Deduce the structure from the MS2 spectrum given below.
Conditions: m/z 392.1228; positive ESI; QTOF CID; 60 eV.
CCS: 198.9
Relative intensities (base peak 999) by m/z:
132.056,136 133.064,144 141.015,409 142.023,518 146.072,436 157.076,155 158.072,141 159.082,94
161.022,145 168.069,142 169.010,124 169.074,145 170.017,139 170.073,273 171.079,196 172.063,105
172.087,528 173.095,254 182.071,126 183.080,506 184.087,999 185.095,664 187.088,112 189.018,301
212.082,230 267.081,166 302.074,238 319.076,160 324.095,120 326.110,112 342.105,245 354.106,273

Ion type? [M+H]+
Identify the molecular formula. C19H16F3N3O3
Proposed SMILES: O=C(Nc1ccc2[nH]c(C3CCCO3)nc2c1)c1cc(O)ccc1C(F)(F)F
